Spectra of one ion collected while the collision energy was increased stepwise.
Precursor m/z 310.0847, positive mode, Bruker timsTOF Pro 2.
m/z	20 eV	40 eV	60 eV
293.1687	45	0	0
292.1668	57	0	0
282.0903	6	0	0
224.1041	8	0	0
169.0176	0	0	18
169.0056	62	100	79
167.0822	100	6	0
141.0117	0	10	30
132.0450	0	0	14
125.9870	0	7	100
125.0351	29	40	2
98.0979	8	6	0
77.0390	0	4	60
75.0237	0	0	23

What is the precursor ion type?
[M+H-NH3]+
Which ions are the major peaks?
169.0056 C8H6ClO2+, 141.0117 C7H6ClO+, 132.0450 C8H6NO+, 125.9870 C6H3ClO+, 77.0390 C6H5+, 75.0237 C6H3+
Proposed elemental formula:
C15H19ClN2O4
Resolved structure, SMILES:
NC(=O)C1(COC)CCCN1C(=O)c1ccc(OC)c(Cl)c1
Compound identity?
1-(3-chloro-4-methoxybenzoyl)-2-(methoxymethyl)pyrrolidine-2-carboxamide
